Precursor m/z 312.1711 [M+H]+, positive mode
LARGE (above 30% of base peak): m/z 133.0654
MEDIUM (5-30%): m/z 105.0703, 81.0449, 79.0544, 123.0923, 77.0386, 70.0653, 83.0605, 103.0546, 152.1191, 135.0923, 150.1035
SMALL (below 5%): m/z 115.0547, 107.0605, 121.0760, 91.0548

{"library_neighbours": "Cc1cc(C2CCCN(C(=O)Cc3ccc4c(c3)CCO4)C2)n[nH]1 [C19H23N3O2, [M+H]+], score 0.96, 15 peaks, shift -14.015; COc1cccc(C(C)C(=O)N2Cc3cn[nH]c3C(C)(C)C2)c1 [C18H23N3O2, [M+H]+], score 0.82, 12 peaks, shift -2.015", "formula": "C18H21N3O2", "diagnostic_ions": "77.0386 = phenyl", "groups": "amide, benzene ring, piperidine, pyrazole", "smiles": "O=C(Cc1ccc2c(c1)CCO2)N1CCCC(c2ccn[nH]2)C1", "instrument": "Bruker timsTOF Pro 2", "collision_energy": "60 eV", "ccs": "170.7"}
